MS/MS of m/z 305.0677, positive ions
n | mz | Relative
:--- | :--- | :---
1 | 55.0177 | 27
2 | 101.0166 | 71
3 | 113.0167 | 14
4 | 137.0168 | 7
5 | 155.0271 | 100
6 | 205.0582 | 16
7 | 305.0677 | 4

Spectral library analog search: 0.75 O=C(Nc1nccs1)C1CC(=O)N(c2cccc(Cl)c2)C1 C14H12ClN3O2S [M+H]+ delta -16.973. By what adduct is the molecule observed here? [M+H]+. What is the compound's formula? C11H11F3N4OS. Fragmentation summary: 205.0582 C8H8F3N2O+, 155.0271 C6H7N2OS+, 113.0167 C4H5N2S+, 101.0166 C3H5N2S+, 55.0177 C3H3O+. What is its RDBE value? 7. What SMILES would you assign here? Cc1cc(C(F)(F)F)nn1CCC(=O)Nc1nccs1. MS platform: Orbitrap ID-X. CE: stepped or merged NCE 20/30/60.
